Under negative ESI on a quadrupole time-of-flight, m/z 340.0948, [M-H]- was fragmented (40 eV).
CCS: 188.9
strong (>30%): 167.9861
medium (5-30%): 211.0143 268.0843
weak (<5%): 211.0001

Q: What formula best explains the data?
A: C16H20ClNO5
Q: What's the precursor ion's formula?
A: C16H19ClNO5-
Q: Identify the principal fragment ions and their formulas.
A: 167.9861 C7H3ClNO2-
Q: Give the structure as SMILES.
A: CC(C)COc1ccc(NC(=O)C2(C(=O)O)CCCO2)cc1Cl
